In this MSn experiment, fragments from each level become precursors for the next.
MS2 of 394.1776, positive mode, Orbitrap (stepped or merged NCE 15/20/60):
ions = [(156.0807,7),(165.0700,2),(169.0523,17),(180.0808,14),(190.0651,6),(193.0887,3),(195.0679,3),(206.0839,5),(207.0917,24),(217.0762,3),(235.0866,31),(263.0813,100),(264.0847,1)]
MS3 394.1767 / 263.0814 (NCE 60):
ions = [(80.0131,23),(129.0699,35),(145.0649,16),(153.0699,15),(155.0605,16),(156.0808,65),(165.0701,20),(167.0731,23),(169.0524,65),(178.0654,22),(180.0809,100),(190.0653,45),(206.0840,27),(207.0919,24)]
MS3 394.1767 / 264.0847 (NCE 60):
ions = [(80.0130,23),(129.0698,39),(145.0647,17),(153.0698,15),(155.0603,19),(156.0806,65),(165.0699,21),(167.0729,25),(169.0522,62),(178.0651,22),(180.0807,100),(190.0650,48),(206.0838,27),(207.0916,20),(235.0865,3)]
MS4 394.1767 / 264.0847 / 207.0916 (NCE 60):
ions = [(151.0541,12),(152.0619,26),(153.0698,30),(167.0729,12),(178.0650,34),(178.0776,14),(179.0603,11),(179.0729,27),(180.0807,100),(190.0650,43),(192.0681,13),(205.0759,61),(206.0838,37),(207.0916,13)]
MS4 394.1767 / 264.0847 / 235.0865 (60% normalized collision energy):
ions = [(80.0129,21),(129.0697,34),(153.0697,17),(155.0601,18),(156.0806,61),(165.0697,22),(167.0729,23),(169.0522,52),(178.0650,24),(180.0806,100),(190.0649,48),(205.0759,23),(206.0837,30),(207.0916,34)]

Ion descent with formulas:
C22H24N3O4+, minus C6H13NO2 gives C16H11N2O2+
Adduct: [M+H]+
Formula: C22H23N3O4
Smiles: CC(C)CC(NC(=O)Cn1nc(-c2cccc3ccccc23)ccc1=O)C(=O)O
